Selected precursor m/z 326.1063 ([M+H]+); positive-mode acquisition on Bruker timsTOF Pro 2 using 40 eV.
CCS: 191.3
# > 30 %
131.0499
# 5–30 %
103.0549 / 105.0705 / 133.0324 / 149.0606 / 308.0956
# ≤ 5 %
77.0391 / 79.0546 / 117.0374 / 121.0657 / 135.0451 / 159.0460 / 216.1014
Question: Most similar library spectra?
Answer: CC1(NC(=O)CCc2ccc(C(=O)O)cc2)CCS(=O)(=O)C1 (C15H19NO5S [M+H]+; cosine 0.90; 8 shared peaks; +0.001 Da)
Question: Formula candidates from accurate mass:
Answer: C13H13F2N5O3 (+1.2 ppm), C15H19NO5S (+1.9 ppm), C12H23NO5S2 (-8.4 ppm); 58 CHNOPSFCl formulas within 10 ppm
Question: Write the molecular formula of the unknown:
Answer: C15H19NO5S
Question: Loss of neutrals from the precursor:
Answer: H2O (water) to 308.0956
Question: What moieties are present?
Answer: carboxylic acid, amide, sulfone, benzene ring
Question: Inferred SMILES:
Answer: O=C(CCc1ccc(C(=O)O)cc1)NCC1CCS(=O)(=O)C1
Question: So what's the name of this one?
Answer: 4-(2-{[(1,1-dioxo-1lambda6-thiolan-3-yl)methyl]carbamoyl}ethyl)benzoic acid
